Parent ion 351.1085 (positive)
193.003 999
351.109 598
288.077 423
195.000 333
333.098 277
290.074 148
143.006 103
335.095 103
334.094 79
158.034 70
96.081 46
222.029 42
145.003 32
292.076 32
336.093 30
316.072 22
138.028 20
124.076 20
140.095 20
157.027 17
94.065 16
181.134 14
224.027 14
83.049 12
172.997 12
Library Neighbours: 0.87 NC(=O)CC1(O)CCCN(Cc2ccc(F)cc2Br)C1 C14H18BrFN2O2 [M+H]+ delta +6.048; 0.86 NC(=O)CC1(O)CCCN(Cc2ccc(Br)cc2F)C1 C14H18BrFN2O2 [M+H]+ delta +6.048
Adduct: [M+H]+
Candidate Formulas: C15H18ClF3N2O2 (+1.0 ppm), C18H20ClFN2S (-2.1 ppm), C12H19ClF4N2O3 (-2.3 ppm); 104 CHNOPSFCl formulas within 10 ppm
Formula: C15H18ClF3N2O2
Fragments: 333.098 C15H17ClF3N2O+; 292.076 C15H14ClFN2O+; 288.077 C14H14ClF3N+; 222.029 C9H8ClF3N+; 193.003 C8H5ClF3+; 96.081 C6H10N+
Neutral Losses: H2O (water) to 333.098
Smiles: NC(=O)CC1(O)CCCN(Cc2cc(C(F)(F)F)ccc2Cl)C1
Name: 2-(1-{[2-chloro-5-(trifluoromethyl)phenyl]methyl}-3-hydroxypiperidin-3-yl)acetamide
Instrument: Bruker timsTOF Pro 2
Collision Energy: stepped 20/40/60 eV
Ccs: 171.5
